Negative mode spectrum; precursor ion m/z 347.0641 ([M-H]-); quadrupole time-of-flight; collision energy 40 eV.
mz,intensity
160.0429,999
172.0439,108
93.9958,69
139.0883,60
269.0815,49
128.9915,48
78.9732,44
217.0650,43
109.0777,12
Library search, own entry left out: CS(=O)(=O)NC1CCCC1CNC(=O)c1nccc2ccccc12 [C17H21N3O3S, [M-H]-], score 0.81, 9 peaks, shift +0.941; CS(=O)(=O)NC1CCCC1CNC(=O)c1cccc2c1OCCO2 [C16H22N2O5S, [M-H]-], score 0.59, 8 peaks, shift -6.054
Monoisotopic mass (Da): 348.0711
Q: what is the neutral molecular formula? C14H18ClFN2O3S
Major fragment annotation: 172.0439 C7H10NO2S-, 160.0429 C6H10NO2S-, 93.9958 CH4NO2S-
What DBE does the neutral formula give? 6
Proposed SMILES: CS(=O)(=O)NC1CCCC1CNC(=O)c1ccc(F)cc1Cl
